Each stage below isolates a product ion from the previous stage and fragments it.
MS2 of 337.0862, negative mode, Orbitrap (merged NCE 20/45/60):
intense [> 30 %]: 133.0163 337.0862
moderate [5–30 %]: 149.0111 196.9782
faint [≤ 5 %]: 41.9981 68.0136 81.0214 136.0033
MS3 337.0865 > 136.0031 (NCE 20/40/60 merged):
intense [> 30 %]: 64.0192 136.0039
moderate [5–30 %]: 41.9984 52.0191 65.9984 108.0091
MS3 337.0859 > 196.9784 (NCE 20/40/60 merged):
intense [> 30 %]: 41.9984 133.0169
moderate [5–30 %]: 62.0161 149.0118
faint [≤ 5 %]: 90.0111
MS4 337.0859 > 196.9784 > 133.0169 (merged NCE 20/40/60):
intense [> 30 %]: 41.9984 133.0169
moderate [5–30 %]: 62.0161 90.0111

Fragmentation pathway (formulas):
C15H17N2O5S- -(C8H14NO)-> C7H3NO4S- -(O2S)-> C7H3NO2-
- Which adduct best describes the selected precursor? [M-H]-
- Which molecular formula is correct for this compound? C15H18N2O5S
- Any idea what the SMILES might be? O=c1[nH]c2ccc(S(=O)(=O)N3CCOC4(CCCC4)C3)cc2o1
